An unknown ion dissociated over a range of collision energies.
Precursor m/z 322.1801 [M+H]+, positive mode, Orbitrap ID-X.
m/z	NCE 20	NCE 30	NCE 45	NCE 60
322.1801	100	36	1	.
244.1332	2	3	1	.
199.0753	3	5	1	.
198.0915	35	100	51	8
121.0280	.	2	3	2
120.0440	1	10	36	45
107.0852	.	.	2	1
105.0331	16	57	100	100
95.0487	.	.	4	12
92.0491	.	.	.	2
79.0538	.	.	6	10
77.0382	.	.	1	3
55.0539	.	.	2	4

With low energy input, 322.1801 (C21H24NO2+) is the prominent product ion; with high energy input, 105.0331 (C7H5O+) is.
{"formula": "C21H23NO2", "smiles": "O=C(CCC1CCCC1)Nc1ccc(C(=O)c2ccccc2)cc1"}
